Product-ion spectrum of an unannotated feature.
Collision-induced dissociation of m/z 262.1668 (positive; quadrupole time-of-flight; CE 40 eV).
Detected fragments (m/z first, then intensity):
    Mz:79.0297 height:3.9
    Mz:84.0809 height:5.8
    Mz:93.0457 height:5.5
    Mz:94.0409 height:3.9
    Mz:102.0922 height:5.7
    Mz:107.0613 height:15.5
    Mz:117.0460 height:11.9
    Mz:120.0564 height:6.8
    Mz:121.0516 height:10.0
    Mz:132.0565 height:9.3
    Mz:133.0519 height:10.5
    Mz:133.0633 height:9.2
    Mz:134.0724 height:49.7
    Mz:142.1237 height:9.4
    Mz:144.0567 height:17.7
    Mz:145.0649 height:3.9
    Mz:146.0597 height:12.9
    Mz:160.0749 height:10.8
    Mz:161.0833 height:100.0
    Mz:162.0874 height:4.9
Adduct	[M+H]+
Formula	C13H19N5O
Groups	tertiary amine; aniline nitrogen; nitrile; morpholine
Name	3-{[2-(3-methylmorpholin-4-yl)propyl]amino}pyrazine-2-carbonitrile
Smiles	CC(CNc1nccnc1C#N)N1CCOCC1C
